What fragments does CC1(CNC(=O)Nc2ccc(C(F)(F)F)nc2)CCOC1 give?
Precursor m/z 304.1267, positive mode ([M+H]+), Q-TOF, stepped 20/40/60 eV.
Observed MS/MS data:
strong (>30%): 143.043 163.049 [C6H6F3N2+] 169.022 189.028 [C7H4F3N2O+] 304.127 [C13H17F3N3O2+]
medium (5-30%): 93.045 [C5H5N2+] 99.081 [C6H11O+] 116.108 [C6H14NO+] 119.025 141.027 142.087 [C7H12NO2+]
weak (<5%): 97.065 [C6H9O+]
Ion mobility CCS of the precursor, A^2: 165.7
